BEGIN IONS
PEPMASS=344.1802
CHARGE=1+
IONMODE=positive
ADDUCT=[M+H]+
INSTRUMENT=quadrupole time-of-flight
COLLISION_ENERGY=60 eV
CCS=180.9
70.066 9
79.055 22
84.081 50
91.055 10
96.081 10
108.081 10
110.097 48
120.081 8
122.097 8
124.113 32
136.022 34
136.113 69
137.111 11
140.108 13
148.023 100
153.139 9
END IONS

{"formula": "C19H25N3OS", "smiles": "s1c(CN2CCCC2C2CCCN2C(=O)CC)nc2ccccc12"}
